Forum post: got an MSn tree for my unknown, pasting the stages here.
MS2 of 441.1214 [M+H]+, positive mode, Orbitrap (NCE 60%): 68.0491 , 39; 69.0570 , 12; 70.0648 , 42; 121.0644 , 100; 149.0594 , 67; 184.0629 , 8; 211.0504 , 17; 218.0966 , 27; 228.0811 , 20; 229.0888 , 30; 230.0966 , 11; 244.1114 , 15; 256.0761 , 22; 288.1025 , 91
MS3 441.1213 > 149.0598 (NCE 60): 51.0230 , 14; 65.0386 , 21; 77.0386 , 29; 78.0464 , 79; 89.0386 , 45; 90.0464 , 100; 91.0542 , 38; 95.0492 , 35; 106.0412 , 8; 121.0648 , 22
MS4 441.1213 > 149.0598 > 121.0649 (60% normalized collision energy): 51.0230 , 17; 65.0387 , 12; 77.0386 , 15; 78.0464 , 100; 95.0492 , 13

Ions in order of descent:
C23H22ClN2O5+ -(C14H13ClN2O3)-> C9H9O2+ -(CO)-> C8H9O+
{"formula": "C23H21ClN2O5", "smiles": "O=C(OC)C1Cc2c([nH]c3ccccc23)C(c2ccc(C(=O)OC)cc2)N1C(=O)CCl", "name": "RSL3"}
